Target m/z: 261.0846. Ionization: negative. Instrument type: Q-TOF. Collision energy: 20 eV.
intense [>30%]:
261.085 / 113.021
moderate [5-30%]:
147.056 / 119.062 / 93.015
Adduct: [M-H]-
Formula: C14H12F2N2O
Groups: amide, benzene ring, pyridine, aryl fluoride
Smiles: Cc1ccc(CNC(=O)c2cc(F)cc(F)c2)cn1
Name: 3,5-difluoro-N-[(6-methylpyridin-3-yl)methyl]benzamide
